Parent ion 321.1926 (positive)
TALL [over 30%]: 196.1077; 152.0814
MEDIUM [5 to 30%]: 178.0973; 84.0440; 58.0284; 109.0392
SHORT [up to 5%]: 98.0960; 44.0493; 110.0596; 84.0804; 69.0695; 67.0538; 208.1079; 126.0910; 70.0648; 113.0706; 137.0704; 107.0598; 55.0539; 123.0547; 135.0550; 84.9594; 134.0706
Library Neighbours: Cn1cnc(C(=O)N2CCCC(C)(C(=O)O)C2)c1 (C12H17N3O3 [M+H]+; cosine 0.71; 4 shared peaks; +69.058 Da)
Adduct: [M+H]+
Neutral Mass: 320.1848
Formula: C16H24N4O3
Fragments: 196.1077 C9H14N3O2+; 178.0973 C9H12N3O+; 152.0814 C7H10N3O+; 84.0440 C4H6NO+; 58.0284 C2H4NO+
Groups: amide, morpholine, pyrimidine
Smiles: Cc1cc(=O)n(CC(=O)NC2CCCC2)c(N2CCOCC2)n1
Instrument: Orbitrap ID-X
Collision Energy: NCE 60%
